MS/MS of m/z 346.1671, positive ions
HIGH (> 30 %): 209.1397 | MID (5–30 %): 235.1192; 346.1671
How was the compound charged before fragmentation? [M+H]+. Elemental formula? C17H20FN5O2. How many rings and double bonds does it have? 10. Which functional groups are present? urea; benzene ring; morpholine; pyrimidine; aryl fluoride. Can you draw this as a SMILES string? Cc1cc(N2CCOCC2)nc(CNC(=O)Nc2ccccc2F)n1. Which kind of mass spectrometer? Orbitrap ID-X. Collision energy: NCE 20.
